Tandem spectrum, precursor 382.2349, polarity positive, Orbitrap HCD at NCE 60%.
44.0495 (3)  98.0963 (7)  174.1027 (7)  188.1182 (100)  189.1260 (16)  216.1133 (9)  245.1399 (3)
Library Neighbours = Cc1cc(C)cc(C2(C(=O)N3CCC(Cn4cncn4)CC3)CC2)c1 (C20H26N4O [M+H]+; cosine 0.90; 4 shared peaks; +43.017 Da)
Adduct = [M+H]+
Formula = C20H27N7O
Precursor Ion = C20H28N7O+
Fragments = 216.1133 C12H14N3O+, 189.1260 C11H15N3+, 188.1182 C11H14N3+
Rdbe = 11
Smiles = Cc1nc2c(c(C)nn2C)c(C)c1CC(=O)N1CCCC(Cn2ccnn2)C1
